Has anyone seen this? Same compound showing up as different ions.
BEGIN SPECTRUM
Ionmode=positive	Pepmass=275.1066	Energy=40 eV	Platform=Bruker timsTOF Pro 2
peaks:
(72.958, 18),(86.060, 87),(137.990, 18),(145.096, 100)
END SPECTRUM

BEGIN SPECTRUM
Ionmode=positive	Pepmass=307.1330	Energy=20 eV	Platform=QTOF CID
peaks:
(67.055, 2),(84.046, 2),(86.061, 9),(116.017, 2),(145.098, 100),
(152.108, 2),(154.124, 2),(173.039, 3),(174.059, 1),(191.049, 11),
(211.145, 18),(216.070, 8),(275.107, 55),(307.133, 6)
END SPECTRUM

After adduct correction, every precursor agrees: 306.1255 from 275.1066 as [M+H-CH3OH]+; 306.1257 from 307.1330 as [M+H]+.
From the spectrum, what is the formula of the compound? C12H22N2O5S. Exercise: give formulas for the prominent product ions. from the [M+H-CH3OH]+ precursor, 145.096 C6H13N2O2+; 86.060 C4H8NO+. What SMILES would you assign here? CNC(=O)C1CN(S(=O)(=O)C2(COC)CC2C)CCO1. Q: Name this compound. rac-4-{[(1R,2R)-1-(methoxymethyl)-2-methylcyclopropyl]sulfonyl}-N-methylmorpholine-2-carboxamide.
